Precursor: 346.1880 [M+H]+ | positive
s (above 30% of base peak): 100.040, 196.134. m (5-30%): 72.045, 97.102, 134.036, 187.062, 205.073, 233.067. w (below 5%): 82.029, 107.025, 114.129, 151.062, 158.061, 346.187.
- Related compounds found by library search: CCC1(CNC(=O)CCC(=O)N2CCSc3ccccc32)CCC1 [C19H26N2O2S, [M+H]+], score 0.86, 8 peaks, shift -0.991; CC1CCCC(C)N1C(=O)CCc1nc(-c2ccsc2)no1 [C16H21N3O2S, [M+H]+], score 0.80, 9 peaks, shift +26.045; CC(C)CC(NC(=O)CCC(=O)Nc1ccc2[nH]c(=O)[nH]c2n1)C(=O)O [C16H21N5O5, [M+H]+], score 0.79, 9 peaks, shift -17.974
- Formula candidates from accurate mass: C9H25ClFN9O2 (+1.0 ppm), C17H23N5O3 (+1.8 ppm), C10H28FN7OS2 (+7.7 ppm); 37 CHNOPSFCl formulas within 10 ppm
- MolecularFormula: C17H23N5O3
- Which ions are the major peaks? 233.067 C10H9N4O3+, 196.134 C11H18NO2+, 187.062 C9H7N4O+, 100.040 C4H6NO2+, 72.045 C3H6NO+
- Tentative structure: O=C(CCC(=O)NC1CCCCCC1)Nc1ccc2[nH]c(=O)[nH]c2n1
- Instrument: Bruker timsTOF Pro 2
- Energy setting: 20/40/60 eV combined
- CCS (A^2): 194.5
